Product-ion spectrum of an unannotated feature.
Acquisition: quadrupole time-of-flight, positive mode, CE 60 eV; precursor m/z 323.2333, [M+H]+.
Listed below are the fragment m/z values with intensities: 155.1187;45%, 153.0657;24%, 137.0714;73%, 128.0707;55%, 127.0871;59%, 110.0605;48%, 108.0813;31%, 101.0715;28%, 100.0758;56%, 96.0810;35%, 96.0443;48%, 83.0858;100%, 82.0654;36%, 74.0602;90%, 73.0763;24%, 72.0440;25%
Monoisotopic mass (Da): 322.2256. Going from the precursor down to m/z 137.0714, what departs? C11H22O2. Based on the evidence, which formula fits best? C18H30N2O3. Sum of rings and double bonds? 5. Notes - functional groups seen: amide. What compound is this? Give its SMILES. C1CCC1C(=O)NC1CN(C(=O)C(CC)OC2CCCCC2)C1.
